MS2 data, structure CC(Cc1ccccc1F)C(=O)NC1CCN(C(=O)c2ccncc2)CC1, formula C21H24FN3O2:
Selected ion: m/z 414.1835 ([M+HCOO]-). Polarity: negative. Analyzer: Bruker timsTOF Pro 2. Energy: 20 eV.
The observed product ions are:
over 30%: 348.172 [C21H22N3O2-]	368.179 [C21H23FN3O2-]
